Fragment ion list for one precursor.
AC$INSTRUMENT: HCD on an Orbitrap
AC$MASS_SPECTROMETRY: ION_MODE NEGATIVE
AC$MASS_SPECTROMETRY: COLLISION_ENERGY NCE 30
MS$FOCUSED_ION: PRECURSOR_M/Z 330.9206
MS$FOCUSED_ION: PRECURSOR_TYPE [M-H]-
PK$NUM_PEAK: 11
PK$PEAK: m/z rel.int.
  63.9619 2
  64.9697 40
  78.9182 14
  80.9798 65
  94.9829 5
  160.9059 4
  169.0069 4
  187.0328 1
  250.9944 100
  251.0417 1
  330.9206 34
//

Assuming [M-H]-, what neutral mass results? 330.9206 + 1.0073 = 331.9279 Da.
The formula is C10H9BrN2O2S2 (-3.0 ppm, RDBE 7).
Formulas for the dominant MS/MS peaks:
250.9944 C10H7N2O2S2-, loss of hydrogen bromide (BrH)
169.0069 C6H5N2O2S-, loss of C4H3BrS
160.9059 C4H2BrS-, loss of C6H6N2O2S
80.9798 C4HS-, loss of C6H7BrN2O2S
78.9182 Br-, loss of C10H8N2O2S2; bromide
64.9697 HO2S-, loss of C10H7BrN2S
Product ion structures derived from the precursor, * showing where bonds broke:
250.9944 *c1ccc(S(=O)(=O)NCc2cccnc2)s1
169.0069 *S(=O)(=O)NCc1cccnc1
160.9059 *c1ccc(Br)s1
80.9798 *c1ccc(*)s1
It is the C10H9BrN2O2S2 compound drawn as S(=O)(=O)(NCc1cccnc1)c1ccc(Br)s1.
